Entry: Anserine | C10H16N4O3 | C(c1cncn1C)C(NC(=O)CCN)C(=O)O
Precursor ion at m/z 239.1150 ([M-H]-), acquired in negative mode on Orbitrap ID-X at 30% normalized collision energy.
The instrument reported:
41.9982,4[CNO-] 58.0294,58[C2H4NO-] 70.0295,2[C3H4NO-] 87.0561,12[C3H7N2O-] 151.0512,9[C7H7N2O2-] 166.0984,28[C8H12N3O-] 168.0777,100[C7H10N3O2-] 195.1250,2[C9H15N4O-] 239.1148,6[C10H15N4O3-]
